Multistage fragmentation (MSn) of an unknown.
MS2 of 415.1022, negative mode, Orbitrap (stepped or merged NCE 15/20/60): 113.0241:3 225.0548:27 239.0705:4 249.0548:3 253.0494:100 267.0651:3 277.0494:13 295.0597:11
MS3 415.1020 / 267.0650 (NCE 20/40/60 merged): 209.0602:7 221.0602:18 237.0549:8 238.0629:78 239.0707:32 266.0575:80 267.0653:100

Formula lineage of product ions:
C21H19O9-, minus C5H8O5 gives C16H11O4-
Precursor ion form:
[M-H]-
Neutral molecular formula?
C21H20O9
Compound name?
Chrysophanein
Structure, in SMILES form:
Cc1cc(OC2OC(CO)C(O)C(O)C2O)c2c(c1)C(=O)c1cccc(O)c1C2=O
Known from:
Picramnia latifolia
